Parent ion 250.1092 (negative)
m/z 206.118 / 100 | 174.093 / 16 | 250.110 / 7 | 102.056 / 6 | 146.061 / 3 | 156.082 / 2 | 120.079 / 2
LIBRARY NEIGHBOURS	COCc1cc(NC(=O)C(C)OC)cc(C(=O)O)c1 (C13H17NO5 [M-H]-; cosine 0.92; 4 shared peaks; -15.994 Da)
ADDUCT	[M-H]-
FORMULA	C13H17NO4
PRECURSOR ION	C13H16NO4-
FRAGMENTS	206.118 C12H16NO2-; 174.093 C11H12NO-; 102.056 C4H8NO2-
NEUTRAL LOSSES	CO2 (carbon dioxide) to 206.118
SMILES	C(=O)(CCOC)Nc1cc(C(=O)O)c(C)cc1C
INSTRUMENT	Bruker timsTOF Pro 2
COLLISION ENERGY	20/40/60 eV combined
CCS	180.2
